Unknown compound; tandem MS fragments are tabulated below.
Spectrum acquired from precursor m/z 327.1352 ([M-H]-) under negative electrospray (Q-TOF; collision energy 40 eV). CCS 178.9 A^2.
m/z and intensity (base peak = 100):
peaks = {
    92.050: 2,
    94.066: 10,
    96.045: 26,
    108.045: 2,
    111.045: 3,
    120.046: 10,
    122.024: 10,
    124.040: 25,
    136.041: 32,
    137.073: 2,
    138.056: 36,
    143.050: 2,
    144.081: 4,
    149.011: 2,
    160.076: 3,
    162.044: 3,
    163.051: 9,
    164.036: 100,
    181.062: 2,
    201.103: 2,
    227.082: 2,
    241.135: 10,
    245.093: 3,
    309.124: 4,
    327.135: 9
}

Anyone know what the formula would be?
C18H20N2O4
Which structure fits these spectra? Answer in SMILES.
OC1CCc2ccccc2C1NC(=O)Cn1c(C)cc(O)cc1=O
